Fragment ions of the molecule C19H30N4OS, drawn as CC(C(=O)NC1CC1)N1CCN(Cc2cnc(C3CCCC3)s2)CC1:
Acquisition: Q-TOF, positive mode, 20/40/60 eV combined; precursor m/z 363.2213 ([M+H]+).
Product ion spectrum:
'363.222' '100'
'166.069' '81'
'98.007' '42'
'278.170' '26'
'196.145' '17'
'124.023' '8'
'149.043' '8'
'111.093' '7'
